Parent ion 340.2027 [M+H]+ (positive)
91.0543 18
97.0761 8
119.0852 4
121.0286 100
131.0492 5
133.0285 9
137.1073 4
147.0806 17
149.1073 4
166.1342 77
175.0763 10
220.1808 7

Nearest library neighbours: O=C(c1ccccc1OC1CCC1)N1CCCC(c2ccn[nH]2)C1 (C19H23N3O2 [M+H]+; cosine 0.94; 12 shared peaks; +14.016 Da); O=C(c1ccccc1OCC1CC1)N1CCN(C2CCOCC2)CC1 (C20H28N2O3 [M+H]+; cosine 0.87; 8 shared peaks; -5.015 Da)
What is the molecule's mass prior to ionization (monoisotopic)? 339.1947
Formulas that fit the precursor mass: C13H25N9S (+0.2 ppm), C20H25N3O2 (+2.2 ppm), C18H30NO3P (-2.7 ppm), C16H31ClFNO3 (-6.6 ppm), C25H25N (-9.7 ppm); 29 CHNOPSFCl formulas within 10 ppm
What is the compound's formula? C20H25N3O2
Peak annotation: 175.0763 C11H11O2+; 166.1342 C9H16N3+; 147.0806 C10H11O+; 133.0285 C8H5O2+; 131.0492 C9H7O+; 121.0286 C7H5O2+; 97.0761 C5H9N2+; 91.0543 C7H7+
Translate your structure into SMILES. Cc1cc(C2CCCN(C(=O)c3ccccc3OC3CCC3)C2)n[nH]1
Which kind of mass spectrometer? Bruker timsTOF Pro 2
Collision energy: 40 eV
CCS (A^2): 181.8
